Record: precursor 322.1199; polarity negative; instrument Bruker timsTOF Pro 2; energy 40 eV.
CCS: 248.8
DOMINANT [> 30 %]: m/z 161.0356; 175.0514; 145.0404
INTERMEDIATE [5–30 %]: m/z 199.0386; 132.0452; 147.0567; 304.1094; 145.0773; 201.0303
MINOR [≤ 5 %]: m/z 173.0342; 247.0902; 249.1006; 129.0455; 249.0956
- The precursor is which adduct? [M-H]-
- Which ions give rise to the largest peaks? 175.0514 C9H7N2O2-, 161.0356 C8H5N2O2-, 147.0567 C8H7N2O-, 145.0404 C8H5N2O-, 132.0452 C8H6NO-
- What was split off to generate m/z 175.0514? C9H9NO
- Candidate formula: C18H17N3O3
- Please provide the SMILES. c1cc(C)ccc1CNC(=O)Cn1c(=O)[nH]c(=O)c2ccccc21
